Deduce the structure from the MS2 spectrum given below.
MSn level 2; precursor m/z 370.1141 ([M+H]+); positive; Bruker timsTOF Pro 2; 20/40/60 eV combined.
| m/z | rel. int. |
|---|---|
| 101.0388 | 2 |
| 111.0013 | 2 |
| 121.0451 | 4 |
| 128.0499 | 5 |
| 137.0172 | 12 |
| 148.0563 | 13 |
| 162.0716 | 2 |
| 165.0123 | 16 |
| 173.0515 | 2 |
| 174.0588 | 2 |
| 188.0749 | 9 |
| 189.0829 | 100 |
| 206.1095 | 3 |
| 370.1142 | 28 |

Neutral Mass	369.1060
Formula	C18H16FN5OS
Smiles	c1(CC(=O)NC(c2ccccc2F)c2nccn2C)cn2ccsc2n1
Name	N-[(2-fluorophenyl)(1-methyl-1H-imidazol-2-yl)methyl]-2-{imidazo[2,1-b][1,3]thiazol-6-yl}acetamide
